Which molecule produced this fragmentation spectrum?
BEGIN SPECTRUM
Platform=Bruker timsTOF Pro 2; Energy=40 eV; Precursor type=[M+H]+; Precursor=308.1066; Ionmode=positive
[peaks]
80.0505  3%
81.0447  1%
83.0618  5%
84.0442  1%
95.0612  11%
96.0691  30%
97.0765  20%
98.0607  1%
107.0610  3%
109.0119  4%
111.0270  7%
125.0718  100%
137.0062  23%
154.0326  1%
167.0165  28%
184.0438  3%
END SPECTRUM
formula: C14H17N3O3S
groups: amide; alcohol; thiophene; pyrazole
smiles: Cn1cc(C(CO)NC(=O)c2cc3c(s2)CCOC3)cn1
